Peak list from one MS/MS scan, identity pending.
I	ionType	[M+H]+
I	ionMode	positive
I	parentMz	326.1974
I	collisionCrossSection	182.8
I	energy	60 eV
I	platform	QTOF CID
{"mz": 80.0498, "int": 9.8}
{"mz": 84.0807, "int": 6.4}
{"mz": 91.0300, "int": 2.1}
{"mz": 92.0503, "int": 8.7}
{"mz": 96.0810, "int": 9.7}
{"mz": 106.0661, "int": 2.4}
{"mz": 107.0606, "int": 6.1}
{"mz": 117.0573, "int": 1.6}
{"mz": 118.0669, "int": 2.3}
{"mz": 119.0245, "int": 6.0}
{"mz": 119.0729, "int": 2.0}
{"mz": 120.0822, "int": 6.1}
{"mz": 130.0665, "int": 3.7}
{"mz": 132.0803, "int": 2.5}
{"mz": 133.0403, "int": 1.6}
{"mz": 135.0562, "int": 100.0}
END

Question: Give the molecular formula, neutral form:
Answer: C18H23N5O
Question: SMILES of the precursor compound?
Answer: Cc1ccc(NC(=O)NCC2CCN(C)C2c2cccnc2)cn1
